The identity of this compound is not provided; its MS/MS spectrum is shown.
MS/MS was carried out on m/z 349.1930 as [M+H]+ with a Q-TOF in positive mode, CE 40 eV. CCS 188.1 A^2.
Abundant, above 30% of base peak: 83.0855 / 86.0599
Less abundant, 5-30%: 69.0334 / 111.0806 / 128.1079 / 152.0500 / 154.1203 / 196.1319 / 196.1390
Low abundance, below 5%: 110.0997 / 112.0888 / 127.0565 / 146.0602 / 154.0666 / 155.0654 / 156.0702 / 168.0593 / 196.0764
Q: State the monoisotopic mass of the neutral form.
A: 348.1849
Q: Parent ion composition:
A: C19H26FN2O3+
Q: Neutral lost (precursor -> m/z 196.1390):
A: C8H9O3
Q: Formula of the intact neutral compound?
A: C19H25FN2O3
Q: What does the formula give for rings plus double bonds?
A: 8
Q: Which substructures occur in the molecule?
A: amide; benzene ring; aryl fluoride
Q: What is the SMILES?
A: CC(CC(=O)N1CCOc2ccc(F)cc21)NC(=O)C1CCCCC1
